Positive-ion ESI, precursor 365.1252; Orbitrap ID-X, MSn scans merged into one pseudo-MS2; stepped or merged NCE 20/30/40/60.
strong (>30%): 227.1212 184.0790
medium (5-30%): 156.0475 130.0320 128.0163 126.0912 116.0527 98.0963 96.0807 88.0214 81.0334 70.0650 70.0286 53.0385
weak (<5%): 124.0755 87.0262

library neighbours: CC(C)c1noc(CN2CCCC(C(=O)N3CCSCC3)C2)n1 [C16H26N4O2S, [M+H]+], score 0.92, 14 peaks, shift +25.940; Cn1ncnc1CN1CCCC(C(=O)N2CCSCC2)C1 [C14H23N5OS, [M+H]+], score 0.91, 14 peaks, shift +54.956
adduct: [M+H]+
neutral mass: 364.1181
formula: C14H19F3N4O2S
fragments: 227.1212 C11H19N2OS+; 184.0790 C9H14NOS+; 116.0527 C5H10NS+; 98.0963 C6H12N+; 53.0385 C4H5+
smiles: C(=O)(C1CCCN(Cc2nnc(C(F)(F)F)o2)C1)N1CCSCC1
